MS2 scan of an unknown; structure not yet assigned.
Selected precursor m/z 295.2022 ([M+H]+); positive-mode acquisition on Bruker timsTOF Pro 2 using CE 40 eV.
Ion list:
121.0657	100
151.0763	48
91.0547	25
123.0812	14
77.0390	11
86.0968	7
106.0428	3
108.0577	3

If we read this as [M+H]+, the neutral should be 295.2022 - 1.0073 = 294.1949 Da.
Even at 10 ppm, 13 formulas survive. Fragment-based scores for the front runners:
C13H27FN2O4 -1.9 ppm, 4%
C16H26N2O3 +2.0 ppm, 99%
C14H23FN6 -6.5 ppm, 20%
C9H23FN8O2 +7.2 ppm, 6%
m/z 121.0657 cannot arise from C14H23FN6, but from C16H26N2O3 it is readily C8H9O+.
Fragment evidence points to C16H26N2O3; deviation +2.0 ppm, 5 rings plus double bonds.
My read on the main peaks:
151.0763 C9H11O2+, loss of C7H16N2O
123.0812 C8H11O+, loss of C8H16N2O2
121.0657 C8H9O+, loss of C8H18N2O2
91.0547 C7H7+, loss of C9H20N2O3; benzyl/tropylium
77.0390 C6H5+, loss of C10H22N2O3; phenyl
All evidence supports C16H26N2O3 with the connectivity COc1ccc(OC)c(CN(C)C(=O)C(N)C(C)(C)C)c1.
